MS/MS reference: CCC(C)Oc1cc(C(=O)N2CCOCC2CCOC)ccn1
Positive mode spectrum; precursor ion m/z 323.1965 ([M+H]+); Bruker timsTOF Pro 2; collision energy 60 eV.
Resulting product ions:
abundant: [94.029 [C5H4NO+],122.024 [C6H4NO2+]]
less abundant: [66.034 [C4H4N+],67.018 [C4H3O+],145.040 [C8H5N2O+]]
low abundance: [117.044 [C7H5N2+]]
CCS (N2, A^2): 178.3
